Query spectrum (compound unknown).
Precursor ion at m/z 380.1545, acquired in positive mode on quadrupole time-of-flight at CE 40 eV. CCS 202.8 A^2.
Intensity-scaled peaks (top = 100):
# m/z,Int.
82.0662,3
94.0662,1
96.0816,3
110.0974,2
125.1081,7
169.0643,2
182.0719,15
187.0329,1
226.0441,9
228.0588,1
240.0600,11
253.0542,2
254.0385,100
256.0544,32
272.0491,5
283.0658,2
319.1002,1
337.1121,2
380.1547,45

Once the [M+H]+ adduct is accounted for, M = 380.1545 - 1.0073 = 379.1472 Da.
Formula: C20H21N5OS, +1.4 ppm, RDBE 13 (one of 94 candidates at 10 ppm).
Product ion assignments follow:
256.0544 C13H10N3OS+, loss of C7H12N2
254.0385 C13H8N3OS+, loss of C7H14N2
226.0441 C12H8N3S+, loss of C8H14N2O
125.1081 C7H13N2+, loss of C13H9N3OS
96.0816 C6H10N+, loss of C14H12N4OS
Cleaved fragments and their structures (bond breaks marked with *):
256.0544 *C(=O)c1csc(-c2cnn(-c3ccccc3)c2)n1
254.0385 *C(=O)c1csc(-c2cnn(-c3ccccc3)c2)n1
226.0441 *c1csc(-c2cnn(-c3ccccc3)c2)n1
125.1081 *N1CC2CN(C)CC2C1
What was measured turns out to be C1C2CN(C)CC2CN1C(=O)c1csc(-c2cnn(-c3ccccc3)c2)n1, i.e. C20H21N5OS.
